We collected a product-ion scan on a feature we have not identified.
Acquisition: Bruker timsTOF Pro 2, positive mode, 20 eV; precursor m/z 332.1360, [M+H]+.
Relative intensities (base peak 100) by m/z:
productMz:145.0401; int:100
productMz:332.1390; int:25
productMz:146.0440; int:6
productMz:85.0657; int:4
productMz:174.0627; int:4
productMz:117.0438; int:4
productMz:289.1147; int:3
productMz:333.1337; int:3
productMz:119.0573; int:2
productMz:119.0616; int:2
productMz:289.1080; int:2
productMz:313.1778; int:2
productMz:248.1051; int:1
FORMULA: C15H17N5O4
RDBE: 10
GROUPS: carboxylic acid; amide; benzene ring
SMILES: O=C(O)CN(C(=O)c1ccc(-n2cnnn2)cc1)C1CCOCC1
